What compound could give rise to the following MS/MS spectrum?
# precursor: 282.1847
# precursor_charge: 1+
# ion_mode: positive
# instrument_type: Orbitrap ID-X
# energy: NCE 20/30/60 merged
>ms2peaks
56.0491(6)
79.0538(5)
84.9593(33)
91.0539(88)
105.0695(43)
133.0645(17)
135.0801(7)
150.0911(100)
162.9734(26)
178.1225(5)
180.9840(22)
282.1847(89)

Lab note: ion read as [M+H-H2O]+, so M = 282.1847 + 17.0033 = 299.1880 Da.
A 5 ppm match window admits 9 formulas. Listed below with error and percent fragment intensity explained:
C9H23F2N7O2 -0.5 ppm, 3%
C19H25NO2 -1.8 ppm, 77%
C11H27ClFN5O -2.8 ppm, 38%
C12H22FN7O +3.3 ppm, 40%
Second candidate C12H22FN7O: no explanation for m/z 150.0911. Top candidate C19H25NO2: C9H12NO+.
Top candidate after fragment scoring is C19H25NO2 at -1.8 ppm with RDBE 8.
Consistent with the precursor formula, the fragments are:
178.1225 C11H16NO+, loss of C8H8
150.0911 C9H12NO+, loss of C10H12
135.0801 C9H11O+, loss of C10H13N
133.0645 C9H9O+, loss of C10H15N
105.0695 C8H9+, loss of C11H15NO
91.0539 C7H7+, loss of C12H17NO; benzyl/tropylium
56.0491 C3H6N+, loss of C16H18O
Fragment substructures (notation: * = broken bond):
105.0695 *CCc1ccccc1
91.0539 *Cc1ccccc1
56.0491 *CC(C)N*
Result: Lopac-N-153 | C19H25NO2 | C(C)(CCc1ccccc1)NC(C)C(O)c1ccc(O)cc1
Closely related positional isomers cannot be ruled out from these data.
